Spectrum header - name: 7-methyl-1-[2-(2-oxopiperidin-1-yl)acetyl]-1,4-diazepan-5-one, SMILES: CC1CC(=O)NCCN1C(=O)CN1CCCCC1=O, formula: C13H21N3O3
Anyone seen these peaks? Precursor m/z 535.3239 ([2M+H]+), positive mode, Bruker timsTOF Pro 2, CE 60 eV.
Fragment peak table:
strong (>30%): 112.0757 [C6H10NO+] 140.0710 [C7H10NO2+]
medium (5-30%): 84.0805 [C5H10N+] 118.0860 141.0702
CCS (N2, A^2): 212.9
